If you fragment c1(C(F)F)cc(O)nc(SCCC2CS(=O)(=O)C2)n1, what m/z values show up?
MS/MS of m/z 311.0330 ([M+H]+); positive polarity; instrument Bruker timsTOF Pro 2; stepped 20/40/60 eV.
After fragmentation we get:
- high: 133.0324 311.0340
- mid: 120.0262 160.0450 161.9830 179.0097 199.0685
- low: 69.0710 113.0273 115.0217 185.0526 203.0088 245.0558
CCS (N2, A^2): 161.9
